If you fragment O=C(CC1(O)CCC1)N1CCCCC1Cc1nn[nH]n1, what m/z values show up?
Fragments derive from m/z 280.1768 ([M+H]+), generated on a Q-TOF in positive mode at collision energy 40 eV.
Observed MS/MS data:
67.018 <4> = C4H3O+
67.055 <3> = C5H7+
70.065 <5> = C4H8N+
79.055 <8> = C6H7+
81.071 <6> = C6H9+
82.065 <10> = C5H8N+
84.081 <100> = C5H10N+
91.054 <4>
95.050 <23> = C6H7O+
98.097 <21> = C6H12N+
108.082 <4> = C7H10N+
123.092 <7>
140.119 <17>
162.128 <6> = C11H16N+
165.103 <3>
166.098 <4>
168.126 <26> = C7H14N5+
178.123 <8> = C11H16NO+
203.119 <5>
217.134 <3>
